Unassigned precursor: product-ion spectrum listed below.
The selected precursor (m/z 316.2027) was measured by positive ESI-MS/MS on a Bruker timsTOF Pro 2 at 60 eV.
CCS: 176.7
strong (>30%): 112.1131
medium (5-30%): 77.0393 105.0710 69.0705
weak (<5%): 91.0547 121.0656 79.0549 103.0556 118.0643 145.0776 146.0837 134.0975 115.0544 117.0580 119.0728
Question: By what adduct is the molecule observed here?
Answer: [M+H]+
Question: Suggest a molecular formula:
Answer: C18H25N3O2
Question: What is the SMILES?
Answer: n1c(COc2cc(C)cc(C)c2)noc1CN(C)C1CCCC1
